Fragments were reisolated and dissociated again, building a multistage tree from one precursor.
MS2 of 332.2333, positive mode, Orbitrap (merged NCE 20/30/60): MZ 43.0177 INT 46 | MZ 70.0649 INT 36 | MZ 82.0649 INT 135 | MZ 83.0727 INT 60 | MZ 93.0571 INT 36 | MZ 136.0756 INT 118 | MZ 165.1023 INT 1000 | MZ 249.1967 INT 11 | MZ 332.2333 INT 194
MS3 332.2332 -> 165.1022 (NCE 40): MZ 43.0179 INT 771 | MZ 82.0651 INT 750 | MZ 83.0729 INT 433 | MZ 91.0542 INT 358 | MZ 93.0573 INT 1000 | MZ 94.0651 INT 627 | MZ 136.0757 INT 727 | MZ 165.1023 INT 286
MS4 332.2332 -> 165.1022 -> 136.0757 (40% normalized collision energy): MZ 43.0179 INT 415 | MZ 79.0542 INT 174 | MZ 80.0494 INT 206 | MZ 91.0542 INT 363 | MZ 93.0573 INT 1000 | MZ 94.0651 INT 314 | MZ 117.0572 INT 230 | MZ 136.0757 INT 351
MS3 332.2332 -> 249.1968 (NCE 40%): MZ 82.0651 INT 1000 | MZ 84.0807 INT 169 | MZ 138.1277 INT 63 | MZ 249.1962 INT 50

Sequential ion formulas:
C19H30N3O2+ -(C10H17NO)-> C9H13N2O+ -(CH3N)-> C8H10NO+
C19H30N3O2+ -(C4H5NO)-> C15H25N2O+
Q: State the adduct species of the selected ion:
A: [M+H]+
Q: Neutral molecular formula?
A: C19H29N3O2
Q: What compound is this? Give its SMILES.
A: Cc1cc(C2CCCN2CC(=O)N2CCCC3CCCCC32)no1
